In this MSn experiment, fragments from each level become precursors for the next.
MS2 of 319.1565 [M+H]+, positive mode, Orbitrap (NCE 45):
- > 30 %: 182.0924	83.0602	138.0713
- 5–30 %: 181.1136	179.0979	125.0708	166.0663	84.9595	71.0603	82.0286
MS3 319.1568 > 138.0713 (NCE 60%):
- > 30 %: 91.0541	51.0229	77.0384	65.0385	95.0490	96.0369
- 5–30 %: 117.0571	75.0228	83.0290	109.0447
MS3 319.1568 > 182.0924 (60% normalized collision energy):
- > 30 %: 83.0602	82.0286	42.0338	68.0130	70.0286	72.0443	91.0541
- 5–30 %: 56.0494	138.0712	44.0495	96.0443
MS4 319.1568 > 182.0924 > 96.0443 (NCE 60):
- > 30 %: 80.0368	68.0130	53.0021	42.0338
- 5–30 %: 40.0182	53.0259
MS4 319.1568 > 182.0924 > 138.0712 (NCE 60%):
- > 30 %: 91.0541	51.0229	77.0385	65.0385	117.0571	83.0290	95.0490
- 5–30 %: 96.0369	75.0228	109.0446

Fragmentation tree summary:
C16H20FN4O2+ -(C8H11N3O2)-> C8H9FN+
C16H20FN4O2+ -(C8H8FN)-> C8H12N3O2+
Q: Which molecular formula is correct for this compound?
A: C16H19FN4O2
Q: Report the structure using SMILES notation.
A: Cn1c(N2CCN(c3ccccc3F)CC2)cc(=O)n(C)c1=O
Q: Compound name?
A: 6-[4-(2-fluorophenyl)piperazin-1-yl]-1,3-dimethyl-1,2,3,4-tetrahydropyrimidine-2,4-dione
